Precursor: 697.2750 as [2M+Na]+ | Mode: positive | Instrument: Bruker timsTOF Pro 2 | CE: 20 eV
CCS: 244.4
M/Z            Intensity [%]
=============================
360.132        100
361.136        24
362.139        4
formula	C19H19N3O3
